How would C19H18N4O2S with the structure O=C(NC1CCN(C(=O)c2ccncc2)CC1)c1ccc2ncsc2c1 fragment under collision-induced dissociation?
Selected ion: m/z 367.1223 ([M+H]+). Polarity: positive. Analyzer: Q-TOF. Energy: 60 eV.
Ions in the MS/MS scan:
major (30-100%): 80.0508 [C5H6N+] 134.0067 [C7H4NS+] 135.0562 [C7H7N2O+] 162.0033 [C8H4NOS+]. moderate (5-30%): 78.0352 [C5H4N+] 79.0431 [C5H5N+] 106.0299 [C6H4NO+] 107.0372.
